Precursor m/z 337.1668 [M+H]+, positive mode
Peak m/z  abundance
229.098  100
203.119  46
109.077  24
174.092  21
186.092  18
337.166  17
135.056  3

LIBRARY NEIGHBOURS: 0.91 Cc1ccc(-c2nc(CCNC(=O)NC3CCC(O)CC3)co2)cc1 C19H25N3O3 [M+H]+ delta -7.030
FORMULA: C19H20N4O2
FRAGMENTS: 229.098 C13H13N2O2+; 203.119 C12H15N2O+; 186.092 C12H12NO+; 174.092 C11H12NO+; 109.077 C6H9N2+
GROUPS: urea, benzene ring, pyridine
SMILES: Cc1ccc(-c2nc(CCNC(=O)NCc3ccncc3)co2)cc1
INSTRUMENT: Bruker timsTOF Pro 2
COLLISION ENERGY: 20 eV
CCS: 179.3
